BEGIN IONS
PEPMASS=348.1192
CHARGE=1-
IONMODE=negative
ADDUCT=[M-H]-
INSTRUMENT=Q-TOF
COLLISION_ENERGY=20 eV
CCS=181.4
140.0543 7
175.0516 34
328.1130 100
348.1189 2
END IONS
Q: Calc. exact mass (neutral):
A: 349.1260
Q: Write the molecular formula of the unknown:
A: C17H20FN3O2S
Q: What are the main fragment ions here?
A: 328.1130 C17H18N3O2S-, 175.0516 C9H7N2O2-, 140.0543 C7H10NS-
Q: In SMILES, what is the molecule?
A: c1(C)sc(CCNC(=O)c2ccc(F)c(NC(C)=O)c2)nc1CC
Q: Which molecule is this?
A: 3-acetamido-N-[2-(4-ethyl-5-methyl-1,3-thiazol-2-yl)ethyl]-4-fluorobenzamide
